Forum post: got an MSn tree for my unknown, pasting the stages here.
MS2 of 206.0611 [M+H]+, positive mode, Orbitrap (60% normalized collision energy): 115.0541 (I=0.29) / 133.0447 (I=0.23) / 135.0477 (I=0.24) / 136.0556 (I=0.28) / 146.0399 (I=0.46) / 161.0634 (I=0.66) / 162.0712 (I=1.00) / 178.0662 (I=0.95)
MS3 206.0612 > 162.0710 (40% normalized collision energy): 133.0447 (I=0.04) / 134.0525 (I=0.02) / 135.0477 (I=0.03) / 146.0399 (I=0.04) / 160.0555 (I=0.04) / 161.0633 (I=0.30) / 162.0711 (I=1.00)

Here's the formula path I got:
C11H9FNO2+ -(CO2)-> C10H9FN+
FORMULA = C11H8FNO2
SMILES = Cc1cc(C(=O)O)c2ccc(F)cc2n1
NAME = 7-fluoro-2-methylquinoline-4-carboxylic acid
